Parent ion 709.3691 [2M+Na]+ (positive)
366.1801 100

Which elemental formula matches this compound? C19H25N3O3
Precursor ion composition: C38H50N6NaO6+
Instrument: Bruker timsTOF Pro 2
Energy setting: 40 eV
Collision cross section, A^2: 271.4
